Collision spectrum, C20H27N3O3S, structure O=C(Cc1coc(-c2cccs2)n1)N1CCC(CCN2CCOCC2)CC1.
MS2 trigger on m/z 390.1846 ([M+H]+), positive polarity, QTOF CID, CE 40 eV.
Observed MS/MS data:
390.1852 17
303.1164 3
281.1855 2
225.1607 17
221.0381 4
199.1811 4
194.1185 2
192.0123 100
182.1544 7
164.0171 8
136.0220 4
112.1125 62
110.9903 4
109.0110 5
100.0761 9
